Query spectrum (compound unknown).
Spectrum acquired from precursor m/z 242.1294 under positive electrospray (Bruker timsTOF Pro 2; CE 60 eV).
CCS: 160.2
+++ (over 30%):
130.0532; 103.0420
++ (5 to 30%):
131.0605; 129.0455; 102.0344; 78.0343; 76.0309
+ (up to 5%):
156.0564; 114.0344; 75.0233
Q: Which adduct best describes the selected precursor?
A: [M+H]+
Q: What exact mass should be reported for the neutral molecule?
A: 241.1215
Q: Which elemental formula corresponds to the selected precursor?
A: C14H16N3O+
Q: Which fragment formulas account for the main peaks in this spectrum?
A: 156.0564 C9H6N3+, 131.0605 C8H7N2+, 130.0532 C8H6N2+, 129.0455 C8H5N2+, 78.0343 C5H4N+
Q: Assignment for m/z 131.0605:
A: C8H7N2+
Q: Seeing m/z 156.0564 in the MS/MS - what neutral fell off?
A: C5H10O
Q: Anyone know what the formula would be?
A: C14H15N3O
Q: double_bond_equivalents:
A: 9
Q: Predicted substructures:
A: amide, pyridine
Q: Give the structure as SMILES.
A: CC1(C)CC1NC(=O)c1ccnc2ccncc12
